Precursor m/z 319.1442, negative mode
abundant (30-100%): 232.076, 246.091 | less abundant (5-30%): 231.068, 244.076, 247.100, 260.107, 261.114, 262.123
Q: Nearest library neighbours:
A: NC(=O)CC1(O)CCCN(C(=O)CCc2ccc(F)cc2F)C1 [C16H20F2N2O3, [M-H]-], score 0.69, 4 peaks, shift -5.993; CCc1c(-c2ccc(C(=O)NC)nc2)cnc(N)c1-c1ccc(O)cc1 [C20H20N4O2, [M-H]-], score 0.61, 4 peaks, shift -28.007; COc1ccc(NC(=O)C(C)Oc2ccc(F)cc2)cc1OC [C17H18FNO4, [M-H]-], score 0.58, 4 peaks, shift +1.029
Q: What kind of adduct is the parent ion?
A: [M-H]-
Q: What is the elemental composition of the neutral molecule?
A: C20H20N2O2
Q: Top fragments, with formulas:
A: 262.123 C18H16NO-, 261.114 C18H15NO-, 260.107 C18H14NO-, 247.100 C17H13NO-, 246.091 C17H12NO-, 244.076 C17H10NO-, 232.076 C16H10NO-, 231.068 C16H9NO-
Q: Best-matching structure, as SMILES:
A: COc1cccc(-c2[nH]c3ccccc3c2C2CCC(=O)N2C)c1
Q: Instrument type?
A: Orbitrap ID-X
Q: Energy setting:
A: NCE 60
